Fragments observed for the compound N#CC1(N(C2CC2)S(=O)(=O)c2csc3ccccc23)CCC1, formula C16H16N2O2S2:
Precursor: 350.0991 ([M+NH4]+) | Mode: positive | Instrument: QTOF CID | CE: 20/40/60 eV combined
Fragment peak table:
{"masses": [82.0652,89.0386,110.0967,121.0110,133.0111,149.0061,196.9729,306.0615],
 "heights": [10,6,100,3,13,12,8,10],
 "assignment": ["C5H8N+","C7H5+","C7H12N+","","C8H5S+","","C8H5O2S2+","C15H16NO2S2+"]}
Collision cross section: 179.0
